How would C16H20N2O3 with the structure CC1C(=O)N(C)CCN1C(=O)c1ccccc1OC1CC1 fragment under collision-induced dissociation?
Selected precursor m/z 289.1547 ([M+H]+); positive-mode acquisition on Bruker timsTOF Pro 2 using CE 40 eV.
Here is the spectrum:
mass = 115.055 141.139 91.055 98.097 105.070 117.070 112.076 169.134 133.029 218.118 121.029 133.065 84.081 96.081 161.060 77.039
Abund = 1.00 0.58 0.40 0.39 0.27 0.23 0.17 0.15 0.13 0.11 0.11 0.10 0.10 0.09 0.07 0.05
ion = [C9H7+] - [C7H7+] [C6H12N+] [C8H9+] [C9H9+] [C6H10NO+] - [C8H5O2+] [C13H16NO2+] [C7H5O2+] [C9H9O+] [C5H10N+] [C6H10N+] [C10H9O2+] [C6H5+]
